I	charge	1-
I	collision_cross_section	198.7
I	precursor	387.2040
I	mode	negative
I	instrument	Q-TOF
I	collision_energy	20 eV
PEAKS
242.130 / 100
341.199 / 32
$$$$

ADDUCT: [M+HCOO]-
FORMULA: C19H26N4O2
FRAGMENTS: 341.199 C19H25N4O2-, 242.130 C14H16N3O-
RDBE: 9
SMILES: CC(C)(C)NC(=O)N1CCC(NC(=O)c2cccc(CC#N)c2)CC1
